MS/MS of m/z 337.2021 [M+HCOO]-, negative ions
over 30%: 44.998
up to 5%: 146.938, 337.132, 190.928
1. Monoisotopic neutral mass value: 292.2038
2. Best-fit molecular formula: C18H28O3
3. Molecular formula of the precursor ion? C19H29O5-
4. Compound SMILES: CC1C=CC2CCCCC2C1CCC1CC(O)CC(=O)O1
5. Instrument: Orbitrap ID-X
6. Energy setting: NCE 20
